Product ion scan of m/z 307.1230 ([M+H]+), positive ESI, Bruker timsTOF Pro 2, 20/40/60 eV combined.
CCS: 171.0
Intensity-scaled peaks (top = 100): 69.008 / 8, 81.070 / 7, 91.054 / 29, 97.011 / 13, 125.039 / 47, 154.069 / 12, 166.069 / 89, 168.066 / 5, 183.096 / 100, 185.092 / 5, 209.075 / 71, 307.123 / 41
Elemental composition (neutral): C14H18N4O2S. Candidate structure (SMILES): n1c(C)sc2c1C(CNC(=O)Nc1nocc1C)CCC2.
